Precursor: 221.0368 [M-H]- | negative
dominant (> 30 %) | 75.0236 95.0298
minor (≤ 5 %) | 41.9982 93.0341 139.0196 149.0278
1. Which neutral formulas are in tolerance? C10H7FN2O3 (0.0 ppm), C8H9F3N2S (+1.0 ppm), C5H10F4N2OS (-4.1 ppm); 10 CHNOPSFCl formulas within 5 ppm
2. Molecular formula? C10H7FN2O3
3. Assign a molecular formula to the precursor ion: C10H6FN2O3-
4. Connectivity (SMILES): O=C(O)c1nn(-c2ccccc2F)cc1O
5. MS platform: Orbitrap ID-X
6. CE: NCE 60%
